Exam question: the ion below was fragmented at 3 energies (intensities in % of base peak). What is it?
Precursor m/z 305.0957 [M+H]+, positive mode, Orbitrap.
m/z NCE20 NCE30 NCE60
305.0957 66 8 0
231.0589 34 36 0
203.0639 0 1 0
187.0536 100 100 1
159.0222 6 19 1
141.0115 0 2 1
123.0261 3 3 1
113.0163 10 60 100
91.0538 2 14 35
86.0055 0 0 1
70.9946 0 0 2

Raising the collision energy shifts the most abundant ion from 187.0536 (C7H11N2O2S+) to 113.0163 (C4H5N2S+).
Which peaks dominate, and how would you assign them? 231.0589 C12H11N2OS+, 187.0536 C7H11N2O2S+, 159.0222 C5H7N2O2S+, 113.0163 C4H5N2S+, 91.0538 C7H7+. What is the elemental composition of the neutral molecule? C15H16N2O3S. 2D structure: CCOC(=O)Cc1csc(NC(=O)Cc2ccccc2)n1.
